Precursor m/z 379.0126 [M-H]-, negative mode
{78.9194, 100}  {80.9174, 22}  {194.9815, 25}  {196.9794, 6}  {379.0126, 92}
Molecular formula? C16H17BrN2O2S. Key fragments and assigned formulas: 194.9815 C9H8Br-; 78.9194 Br-. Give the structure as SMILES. Cc1ncc(CN2CC(C(=O)O)C(c3ccc(Br)cc3)C2)s1. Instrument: Bruker timsTOF Pro 2. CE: 20/40/60 eV combined. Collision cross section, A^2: 188.8.
